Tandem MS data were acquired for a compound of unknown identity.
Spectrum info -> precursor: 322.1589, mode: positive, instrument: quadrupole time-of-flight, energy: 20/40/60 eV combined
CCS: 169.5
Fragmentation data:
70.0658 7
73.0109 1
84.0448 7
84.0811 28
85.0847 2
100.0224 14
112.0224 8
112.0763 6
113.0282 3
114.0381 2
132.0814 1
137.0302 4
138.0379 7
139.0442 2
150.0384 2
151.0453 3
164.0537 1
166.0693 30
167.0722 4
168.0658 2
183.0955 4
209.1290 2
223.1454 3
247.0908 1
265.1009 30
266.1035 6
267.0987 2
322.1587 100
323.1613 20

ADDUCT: [M+H]+
NEUTRAL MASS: 321.1511
PRECURSOR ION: C16H24N3O2S+
FRAGMENTS: 265.1009 C13H17N2O2S+, 166.0693 C9H12NS+, 84.0811 C5H10N+
DIAGNOSTIC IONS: 84.0811 = tetrahydropyridinium (piperidine type); 70.0658 = pyrrolinium (proline/pyrrolidine immonium)
FORMULA: C16H23N3O2S
RDBE: 7
GROUPS: amide, lactam, piperidine, thiazole
NAME: 1-ethyl-4-[2-(4-methyl-1,3-thiazol-2-yl)piperidine-1-carbonyl]pyrrolidin-2-one
SMILES: CCN1CC(C(=O)N2CCCCC2c2nc(C)cs2)CC1=O
